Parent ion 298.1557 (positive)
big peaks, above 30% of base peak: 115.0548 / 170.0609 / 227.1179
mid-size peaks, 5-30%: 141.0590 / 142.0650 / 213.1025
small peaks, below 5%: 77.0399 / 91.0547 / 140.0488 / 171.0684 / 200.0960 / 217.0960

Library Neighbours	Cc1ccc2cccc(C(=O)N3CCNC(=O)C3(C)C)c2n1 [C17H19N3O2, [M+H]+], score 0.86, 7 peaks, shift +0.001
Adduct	[M+H]+
Candidate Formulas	C8H21FN7O2P (+2.0 ppm), C17H19N3O2 (+2.3 ppm), C12H17F2N7 (-9.8 ppm); 22 CHNOPSFCl formulas within 10 ppm
Formula	C17H19N3O2
Precursor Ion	C17H20N3O2+
Fragments	227.1179 C14H15N2O+; 170.0609 C11H8NO+; 115.0548 C9H7+
Smiles	CC1C(=O)N(C)CCN1C(=O)c1ccc(C2(C#N)CC2)cc1
Name	1-[4-(2,4-dimethyl-3-oxopiperazine-1-carbonyl)phenyl]cyclopropane-1-carbonitrile
Instrument	Bruker timsTOF Pro 2
Collision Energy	40 eV
Ccs	179.0
